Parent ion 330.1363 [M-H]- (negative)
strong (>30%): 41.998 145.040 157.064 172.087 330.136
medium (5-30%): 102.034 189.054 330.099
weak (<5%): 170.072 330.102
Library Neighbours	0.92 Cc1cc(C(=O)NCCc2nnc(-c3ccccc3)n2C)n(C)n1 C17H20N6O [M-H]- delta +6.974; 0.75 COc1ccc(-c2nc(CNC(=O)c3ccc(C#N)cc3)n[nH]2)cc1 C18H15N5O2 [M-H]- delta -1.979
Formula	C19H17N5O
Fragments	172.087 C10H10N3-; 170.072 C10H8N3-; 157.064 C9H7N3-; 145.040 C8H5N2O-; 102.034 C7H4N-; 41.998 CNO-
Diagnostic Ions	41.998 = cyanate
Smiles	c1(C#N)cccc(C(=O)NCCc2nnc(-c3ccccc3)n2C)c1
Instrument	Orbitrap ID-X
Collision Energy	NCE 20/30/60 merged
